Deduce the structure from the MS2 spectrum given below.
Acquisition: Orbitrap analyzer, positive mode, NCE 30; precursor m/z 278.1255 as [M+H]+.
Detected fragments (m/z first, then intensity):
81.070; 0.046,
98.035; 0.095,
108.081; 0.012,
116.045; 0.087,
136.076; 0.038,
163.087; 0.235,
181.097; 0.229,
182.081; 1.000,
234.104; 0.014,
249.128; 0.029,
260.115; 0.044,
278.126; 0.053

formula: C12H15N5O3
smiles: O=C(NCc1nc(=O)[nH][nH]1)c1coc(C2CCCC2)n1
